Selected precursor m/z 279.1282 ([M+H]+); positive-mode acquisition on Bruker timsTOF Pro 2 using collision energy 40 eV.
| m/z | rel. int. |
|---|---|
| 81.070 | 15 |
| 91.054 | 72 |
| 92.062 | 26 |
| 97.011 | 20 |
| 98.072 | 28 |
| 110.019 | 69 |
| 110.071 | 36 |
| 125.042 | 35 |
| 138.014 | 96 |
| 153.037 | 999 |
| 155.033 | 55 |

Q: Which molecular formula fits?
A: C13H18N4OS
Q: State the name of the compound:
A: N-[(4,5-dimethyl-4H-1,2,4-triazol-3-yl)methyl]-5-ethyl-4-methylthiophene-2-carboxamide
Q: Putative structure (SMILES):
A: CCc1sc(C(=O)NCc2nnc(C)n2C)cc1C
